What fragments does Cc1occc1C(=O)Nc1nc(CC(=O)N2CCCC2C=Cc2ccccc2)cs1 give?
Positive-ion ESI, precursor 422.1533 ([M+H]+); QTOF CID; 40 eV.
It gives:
- LARGE (30-100%): 109.029 [C6H5O2+]
- MEDIUM (5-30%): 91.055 [C7H7+]; 115.055 [C9H7+]; 129.071 [C10H9+]; 157.102 [C12H13+]; 221.038; 249.033 [C11H9N2O3S+]
- SMALL (0-5%): 70.065 [C4H8N+]; 174.129 [C12H16N+]
